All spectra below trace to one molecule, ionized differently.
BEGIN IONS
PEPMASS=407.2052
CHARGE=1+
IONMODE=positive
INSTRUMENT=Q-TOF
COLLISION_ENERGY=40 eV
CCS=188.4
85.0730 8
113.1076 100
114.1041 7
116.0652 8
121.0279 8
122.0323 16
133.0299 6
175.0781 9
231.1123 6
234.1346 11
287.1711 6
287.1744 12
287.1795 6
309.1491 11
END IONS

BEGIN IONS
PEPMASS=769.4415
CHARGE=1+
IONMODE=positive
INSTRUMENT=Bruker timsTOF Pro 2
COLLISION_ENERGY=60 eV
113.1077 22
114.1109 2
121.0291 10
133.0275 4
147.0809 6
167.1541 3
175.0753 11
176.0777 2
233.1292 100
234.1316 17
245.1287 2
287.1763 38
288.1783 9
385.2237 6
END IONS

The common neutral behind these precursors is 384.2160 from 407.2052 as [M+Na]+; 384.2171 from 769.4415 as [2M+H]+.
Question: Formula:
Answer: C21H28N4O3
Question: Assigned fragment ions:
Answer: from the [2M+H]+ precursor, 287.1763 C17H23N2O2+, 233.1292 C13H17N2O2+, 175.0753 C11H11O2+, 121.0291 C7H5O2+, 113.1077 C6H13N2+
Question: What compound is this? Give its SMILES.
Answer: CCc1noc(C(C)N2CCN(C(=O)c3ccccc3OCC3CC3)CC2)n1
